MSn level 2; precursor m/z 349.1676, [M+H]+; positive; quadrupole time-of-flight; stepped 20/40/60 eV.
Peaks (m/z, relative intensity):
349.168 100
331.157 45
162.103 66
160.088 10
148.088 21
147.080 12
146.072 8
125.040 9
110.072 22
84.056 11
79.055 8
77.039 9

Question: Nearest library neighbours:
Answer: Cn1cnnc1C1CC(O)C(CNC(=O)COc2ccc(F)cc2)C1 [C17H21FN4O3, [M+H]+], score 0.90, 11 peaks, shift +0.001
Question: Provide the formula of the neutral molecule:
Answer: C17H21FN4O3
Question: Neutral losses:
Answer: H2O (water) to 331.157
Question: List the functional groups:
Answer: amide; alcohol; benzene ring; aryl fluoride
Question: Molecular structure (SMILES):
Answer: Cn1cnnc1C1CC(O)C(CNC(=O)COc2ccccc2F)C1
